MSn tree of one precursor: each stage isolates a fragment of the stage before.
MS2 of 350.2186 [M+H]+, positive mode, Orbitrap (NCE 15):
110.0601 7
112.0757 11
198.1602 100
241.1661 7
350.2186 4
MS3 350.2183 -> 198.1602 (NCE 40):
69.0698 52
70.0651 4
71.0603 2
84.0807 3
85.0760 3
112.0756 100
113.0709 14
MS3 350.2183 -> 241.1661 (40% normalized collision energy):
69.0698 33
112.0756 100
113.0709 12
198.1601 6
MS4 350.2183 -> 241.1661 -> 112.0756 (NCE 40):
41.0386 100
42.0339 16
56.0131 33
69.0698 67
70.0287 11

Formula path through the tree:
C17H28N5O3+ -(C7H8N2O2)-> C10H20N3O+
C17H28N5O3+ -(C6H7NO)-> C11H21N4O2+ -(C5H11N3O)-> C6H10NO+
Formula	C17H27N5O3
Smiles	CCc1ncc(CNC(=O)N2CCN(C(=O)N3CCCCC3)CC2)o1
Name	N-[(2-ethyl-1,3-oxazol-5-yl)methyl]-4-(piperidine-1-carbonyl)piperazine-1-carboxamide
